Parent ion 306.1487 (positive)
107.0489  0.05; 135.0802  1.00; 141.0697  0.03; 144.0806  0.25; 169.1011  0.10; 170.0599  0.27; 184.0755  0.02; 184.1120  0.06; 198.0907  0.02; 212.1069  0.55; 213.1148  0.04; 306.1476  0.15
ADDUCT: [M+H]+
CANDIDATE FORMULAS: C20H19NO2 (-0.5 ppm), C14H25Cl2N3 (-3.7 ppm), C13H16FN7O (+4.5 ppm); 15 CHNOPSFCl formulas within 5 ppm
FORMULA: C20H19NO2
FRAGMENTS: 213.1148 C14H15NO+, 212.1069 C14H14NO+, 184.1120 C13H14N+, 170.0599 C11H8NO+, 144.0806 C10H10N+, 135.0802 C9H11O+, 107.0489 C7H7O+
SMILES: CCC(Oc1ccccc1)C(=O)Nc1cccc2ccccc12
INSTRUMENT: Orbitrap ID-X
COLLISION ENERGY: NCE 20
